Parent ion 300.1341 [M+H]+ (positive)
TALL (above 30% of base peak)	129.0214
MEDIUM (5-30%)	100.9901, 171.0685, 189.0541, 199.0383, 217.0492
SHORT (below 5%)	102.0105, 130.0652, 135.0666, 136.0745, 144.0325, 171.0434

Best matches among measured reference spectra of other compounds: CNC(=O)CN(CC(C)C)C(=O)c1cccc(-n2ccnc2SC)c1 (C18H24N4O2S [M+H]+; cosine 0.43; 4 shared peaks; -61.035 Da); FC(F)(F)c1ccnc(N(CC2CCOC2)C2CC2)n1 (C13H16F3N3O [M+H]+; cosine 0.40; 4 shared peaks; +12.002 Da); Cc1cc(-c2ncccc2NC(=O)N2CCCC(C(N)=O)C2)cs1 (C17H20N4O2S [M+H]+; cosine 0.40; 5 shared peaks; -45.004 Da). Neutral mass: 299.1261. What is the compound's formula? C11H18ClN7O. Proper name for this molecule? EIPA. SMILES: CCN(c1nc(N)c(C(=O)N=C(N)N)nc1Cl)C(C)C. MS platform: Orbitrap ID-X. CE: NCE 60%.
